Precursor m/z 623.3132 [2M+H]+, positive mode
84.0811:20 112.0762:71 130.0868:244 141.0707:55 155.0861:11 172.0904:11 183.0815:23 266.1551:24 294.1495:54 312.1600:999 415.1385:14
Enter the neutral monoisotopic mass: 311.1521
Best-fit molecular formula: C19H21NO3
What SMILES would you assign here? O=C(O)C1CCCN(C(=O)CCc2ccc3ccccc3c2)C1
Library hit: 1-[3-(naphthalen-2-yl)propanoyl]piperidine-3-carboxylic acid
Instrument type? Bruker timsTOF Pro 2
CE: stepped 20/40/60 eV
CCS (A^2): 241.5
